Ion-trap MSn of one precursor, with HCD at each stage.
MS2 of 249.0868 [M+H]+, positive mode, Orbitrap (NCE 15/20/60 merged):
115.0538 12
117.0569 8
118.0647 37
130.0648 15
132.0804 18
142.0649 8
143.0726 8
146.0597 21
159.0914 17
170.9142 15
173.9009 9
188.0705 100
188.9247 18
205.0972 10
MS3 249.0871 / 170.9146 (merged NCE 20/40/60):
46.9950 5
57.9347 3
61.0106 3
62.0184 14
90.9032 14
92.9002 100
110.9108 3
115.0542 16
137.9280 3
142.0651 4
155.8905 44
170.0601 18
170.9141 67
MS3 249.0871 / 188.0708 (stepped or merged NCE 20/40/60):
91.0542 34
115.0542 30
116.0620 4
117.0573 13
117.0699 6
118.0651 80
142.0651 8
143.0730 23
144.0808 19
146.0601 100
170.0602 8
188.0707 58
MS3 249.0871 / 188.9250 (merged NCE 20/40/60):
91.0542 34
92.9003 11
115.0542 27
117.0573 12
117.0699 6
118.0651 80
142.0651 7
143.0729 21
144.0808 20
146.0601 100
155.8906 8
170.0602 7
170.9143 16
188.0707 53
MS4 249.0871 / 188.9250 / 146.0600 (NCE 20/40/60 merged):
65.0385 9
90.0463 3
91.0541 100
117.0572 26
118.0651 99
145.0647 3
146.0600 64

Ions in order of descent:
C12H13N2O4+, minus CH3NO2 gives C11H10NO2+
- Anyone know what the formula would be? C12H12N2O4
- Elucidated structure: O=C(O)CCC1(c2ccccc2)NC(=O)NC1=O
- Can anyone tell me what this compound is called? 3-(2,5-dioxo-4-phenylimidazolidin-4-yl)propanoic acid
